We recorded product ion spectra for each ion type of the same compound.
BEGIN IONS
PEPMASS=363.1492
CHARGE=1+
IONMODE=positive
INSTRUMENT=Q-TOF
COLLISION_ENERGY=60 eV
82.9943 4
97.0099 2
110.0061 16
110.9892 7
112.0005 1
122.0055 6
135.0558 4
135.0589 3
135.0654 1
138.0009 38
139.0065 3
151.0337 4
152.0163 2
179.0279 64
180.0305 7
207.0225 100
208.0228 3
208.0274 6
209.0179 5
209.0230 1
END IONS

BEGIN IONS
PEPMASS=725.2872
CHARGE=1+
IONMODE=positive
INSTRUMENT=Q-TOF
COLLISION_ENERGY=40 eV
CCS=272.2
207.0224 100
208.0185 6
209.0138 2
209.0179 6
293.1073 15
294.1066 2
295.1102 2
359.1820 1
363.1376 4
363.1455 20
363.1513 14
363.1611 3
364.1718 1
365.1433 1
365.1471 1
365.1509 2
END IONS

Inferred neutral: 362.1419 from 363.1492 as [M+H]+, 362.1400 from 725.2872 as [2M+H]+
formula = C17H22N4O3S
fragments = from the [M+H]+ precursor, 207.0225 C9H7N2O2S+; 179.0279 C8H7N2OS+; 151.0337 C7H7N2S+; 135.0558 C7H7N2O+
smiles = Cc1c(C(=O)N2CCN(C(=O)C(C)C)CC2)sc2ncn(C)c(=O)c12
